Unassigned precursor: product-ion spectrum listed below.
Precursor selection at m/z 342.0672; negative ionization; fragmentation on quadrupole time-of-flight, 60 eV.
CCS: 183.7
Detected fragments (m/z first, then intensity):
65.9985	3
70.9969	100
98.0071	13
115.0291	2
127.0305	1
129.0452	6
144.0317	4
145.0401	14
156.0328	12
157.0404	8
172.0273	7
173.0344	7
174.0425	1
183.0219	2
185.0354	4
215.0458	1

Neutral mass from [M-H]-: 342.0672 + 1.0073 = 343.0745 Da.
Of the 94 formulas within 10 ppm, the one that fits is C15H13N5O3S (+1.7 ppm, RDBE 12).
Fragments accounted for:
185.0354 C10H5N2O2-, loss of C5H7N3OS
173.0344 C9H5N2O2-, loss of C6H7N3OS
98.0071 C4H4NS-, loss of C11H8N4O3
Fragment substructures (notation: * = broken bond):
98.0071 *c1scnc1C
Match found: C15H13N5O3S / COC(=O)c1cn(-c2cccc(NC(=O)c3scnc3C)c2)nn1
